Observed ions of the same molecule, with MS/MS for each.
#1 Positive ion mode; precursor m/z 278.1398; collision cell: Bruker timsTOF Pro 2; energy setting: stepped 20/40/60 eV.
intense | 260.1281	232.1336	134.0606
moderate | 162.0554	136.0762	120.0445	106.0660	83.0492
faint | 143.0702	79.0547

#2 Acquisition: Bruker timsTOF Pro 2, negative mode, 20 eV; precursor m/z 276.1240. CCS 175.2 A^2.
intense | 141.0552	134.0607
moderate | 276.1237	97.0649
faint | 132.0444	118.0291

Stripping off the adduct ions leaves 277.1325 from 278.1398 as [M+H]+, 277.1313 from 276.1240 as [M-H]-.
- Molecular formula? C15H19NO4
- Give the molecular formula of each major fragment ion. from the [M+H]+ precursor, 260.1281 C15H18NO3+; 232.1336 C14H18NO2+; 136.0762 C8H10NO+; 134.0606 C8H8NO+; 106.0660 C7H8N+
- Name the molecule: 5-(3,4-dihydro-2H-1,4-benzoxazin-4-yl)-3,3-dimethyl-5-oxopentanoic acid
- Propose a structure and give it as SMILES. CC(C)(CC(=O)O)CC(=O)N1CCOc2ccccc21
